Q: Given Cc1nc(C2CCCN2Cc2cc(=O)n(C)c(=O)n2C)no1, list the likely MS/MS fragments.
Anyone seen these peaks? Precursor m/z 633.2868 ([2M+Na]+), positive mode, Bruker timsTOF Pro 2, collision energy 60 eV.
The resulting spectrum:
TALL [over 30%]: 222.124 | MEDIUM [5 to 30%]: 125.071; 153.066 | SHORT [up to 5%]: 165.104; 223.133
